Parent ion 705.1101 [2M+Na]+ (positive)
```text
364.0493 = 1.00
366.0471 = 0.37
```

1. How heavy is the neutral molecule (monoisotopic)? 341.0601
2. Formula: C14H16ClN3O3S
3. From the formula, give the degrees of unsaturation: 8
4. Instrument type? Bruker timsTOF Pro 2
5. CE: 20 eV
6. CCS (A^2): 240.7
